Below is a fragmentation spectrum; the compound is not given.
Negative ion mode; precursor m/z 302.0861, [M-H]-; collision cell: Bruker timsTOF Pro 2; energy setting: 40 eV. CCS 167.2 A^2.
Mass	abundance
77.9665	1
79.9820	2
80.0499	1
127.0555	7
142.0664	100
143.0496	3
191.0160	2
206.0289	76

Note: [M-H]- assumed; M = 302.0861 + 1.0073 = 303.0934 Da.
formula_candidates=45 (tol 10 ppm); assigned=C16H17NO3S; error=+1.5 ppm; rdbe=9
Peak-by-peak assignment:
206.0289 C10H8NO2S-, loss of C6H8O
127.0555 C10H7-, loss of C6H9NO3S
With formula C16H17NO3S, the structure that explains the spectrum is O=S(=O)(NC1C=CC(CO)C1)c1cccc2ccccc12.
Be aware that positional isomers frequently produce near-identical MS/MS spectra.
